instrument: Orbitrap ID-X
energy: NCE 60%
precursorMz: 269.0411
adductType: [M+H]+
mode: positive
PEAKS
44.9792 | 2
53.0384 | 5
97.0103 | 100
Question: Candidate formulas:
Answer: C11H12N2O2S2 (-0.7 ppm), C9H6F2N6S (-1.7 ppm), C8H13O8P (-3.7 ppm); 24 CHNOPSFCl formulas within 5 ppm
Question: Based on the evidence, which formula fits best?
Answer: C11H12N2O2S2
Question: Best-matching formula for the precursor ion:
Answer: C11H13N2O2S2+
Question: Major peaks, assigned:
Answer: 97.0103 C5H5S+
Question: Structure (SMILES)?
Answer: c1(NCc2ccsc2)nc(C)c(C(=O)OC)s1
